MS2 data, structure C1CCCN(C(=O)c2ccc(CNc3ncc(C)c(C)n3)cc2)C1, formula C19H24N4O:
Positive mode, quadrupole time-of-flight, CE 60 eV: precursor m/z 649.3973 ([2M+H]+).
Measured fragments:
- strong: 325.203 [C19H25N4O+]; 202.123 [C13H16NO+]
- medium: 174.128 [C12H16N+]; 136.087 [C7H10N3+]; 91.055 [C7H7+]; 84.081 [C5H10N+]
- weak: 240.112 [C14H14N3O+]; 119.050 [C8H7O+]; 112.076 [C6H10NO+]
Ion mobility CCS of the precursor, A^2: 261.8
